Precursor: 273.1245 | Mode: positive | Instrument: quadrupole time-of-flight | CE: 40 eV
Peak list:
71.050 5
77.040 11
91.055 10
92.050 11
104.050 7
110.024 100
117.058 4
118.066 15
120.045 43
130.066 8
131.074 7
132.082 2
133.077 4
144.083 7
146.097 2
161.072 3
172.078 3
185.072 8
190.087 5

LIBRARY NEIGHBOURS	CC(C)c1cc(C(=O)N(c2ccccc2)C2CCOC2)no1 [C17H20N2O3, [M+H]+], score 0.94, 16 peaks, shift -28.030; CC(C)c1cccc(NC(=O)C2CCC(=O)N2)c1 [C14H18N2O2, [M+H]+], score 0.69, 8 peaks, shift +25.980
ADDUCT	[M+H]+
NEUTRAL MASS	272.1161
FORMULA	C15H16N2O3
PRECURSOR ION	C15H17N2O3+
FRAGMENTS	120.045 C7H6NO+; 118.066 C8H8N+; 110.024 C5H4NO2+
SMILES	C1CC(N(C(=O)c2cc(C)on2)c2ccccc2)CO1
